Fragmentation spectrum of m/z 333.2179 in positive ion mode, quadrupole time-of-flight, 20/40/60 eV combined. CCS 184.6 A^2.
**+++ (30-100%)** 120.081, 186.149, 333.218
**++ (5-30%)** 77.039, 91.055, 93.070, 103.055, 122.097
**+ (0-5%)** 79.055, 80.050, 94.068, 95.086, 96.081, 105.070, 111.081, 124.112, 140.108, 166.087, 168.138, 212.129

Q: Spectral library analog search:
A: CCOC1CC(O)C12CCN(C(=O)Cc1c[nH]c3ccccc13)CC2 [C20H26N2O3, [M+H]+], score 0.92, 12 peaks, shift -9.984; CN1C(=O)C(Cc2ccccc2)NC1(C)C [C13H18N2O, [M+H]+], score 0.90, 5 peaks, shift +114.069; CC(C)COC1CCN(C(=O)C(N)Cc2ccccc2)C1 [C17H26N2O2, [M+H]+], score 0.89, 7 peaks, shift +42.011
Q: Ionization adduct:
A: [M+H]+
Q: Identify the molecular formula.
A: C19H28N2O3
Q: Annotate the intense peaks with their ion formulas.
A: 186.149 C10H20NO2+, 140.108 C8H14NO+, 122.097 C8H12N+, 120.081 C8H10N+, 103.055 C8H7+, 93.070 C7H9+, 91.055 C7H7+, 77.039 C6H5+
Q: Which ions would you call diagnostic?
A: 120.081 = phenylalanine immonium; 91.055 = benzyl/tropylium; 77.039 = phenyl
Q: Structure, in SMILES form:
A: CCOC1CC(O)C12CCN(C(=O)C(N)Cc1ccccc1)CC2
